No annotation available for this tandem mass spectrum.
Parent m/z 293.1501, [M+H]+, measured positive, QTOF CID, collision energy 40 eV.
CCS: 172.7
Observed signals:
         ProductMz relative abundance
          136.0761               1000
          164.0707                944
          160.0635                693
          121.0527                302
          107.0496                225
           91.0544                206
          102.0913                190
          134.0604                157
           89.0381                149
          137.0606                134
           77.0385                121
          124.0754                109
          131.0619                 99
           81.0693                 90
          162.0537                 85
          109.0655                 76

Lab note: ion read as [M+H]+, so M = 293.1501 - 1.0073 = 292.1428 Da.
Exam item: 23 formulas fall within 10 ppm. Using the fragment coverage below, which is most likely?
C15H20N2O4 +1.8 ppm, 100%
C13H17FN6O -6.7 ppm, 97%
C8H17FN8O3 +7.0 ppm, 93%
C15H21ClN4 -9.1 ppm, 76%
Tie-break: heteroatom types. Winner C15H20N2O4 (+1.8 ppm, RDBE 7); runner-up C13H17FN6O needs more element kinds.
So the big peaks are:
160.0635 C9H8N2O+, loss of C6H13O3
137.0606 C8H9O2+, loss of C7H12N2O2
121.0527 C7H7NO+, loss of C8H14NO3
107.0496 C7H7O+, loss of C8H14N2O3; hydroxybenzyl
91.0544 C7H7+, loss of C8H14N2O4; benzyl/tropylium
89.0381 C7H5+, loss of C8H16N2O4
77.0385 C6H5+, loss of C9H16N2O4; phenyl
The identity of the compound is COc1cc(CO)ccc1OCc1noc(C(C)(C)C)n1, formula C15H20N2O4.
